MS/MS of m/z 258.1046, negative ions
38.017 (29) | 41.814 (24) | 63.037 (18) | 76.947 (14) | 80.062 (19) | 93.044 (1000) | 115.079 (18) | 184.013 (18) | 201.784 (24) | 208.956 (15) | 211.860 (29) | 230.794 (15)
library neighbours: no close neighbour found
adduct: [M-H]-
neutral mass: 259.1121
formula: C14H14FN3O
fragments: 93.044 C5H5N2-
name: 1-[1-(3-fluorophenyl)ethyl]-3-(pyridin-3-yl)urea
smiles: CC(NC(=O)Nc1cccnc1)c1cccc(F)c1
instrument: Bruker timsTOF Pro 2
collision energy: 20 eV
ccs: 181.4
